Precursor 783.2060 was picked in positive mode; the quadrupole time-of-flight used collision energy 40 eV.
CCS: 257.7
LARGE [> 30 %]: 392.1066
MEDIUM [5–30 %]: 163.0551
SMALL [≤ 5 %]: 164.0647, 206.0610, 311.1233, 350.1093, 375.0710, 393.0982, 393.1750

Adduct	[2M+H]+
Formula	C18H18FN3O4S
Fragments	163.0551 C10H8FO+
Rdbe	11
Groups	sulfonamide, urea, benzene ring, aryl fluoride
Smiles	CC12CC(NC(=O)N1Cc1ccc(S(N)(=O)=O)cc1)c1cc(F)ccc1O2
